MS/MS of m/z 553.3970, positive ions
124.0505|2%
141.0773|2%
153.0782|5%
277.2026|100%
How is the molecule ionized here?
[2M+H]+
Anyone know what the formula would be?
C15H24N4O
What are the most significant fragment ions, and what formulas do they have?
277.2026 C15H25N4O+; 153.0782 C6H9N4O+
Assigned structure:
CCn1ncc(C(=O)N2CCCC2C2CCCCC2)n1
MS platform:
Bruker timsTOF Pro 2
Energy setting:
40 eV
CCS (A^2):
235.8
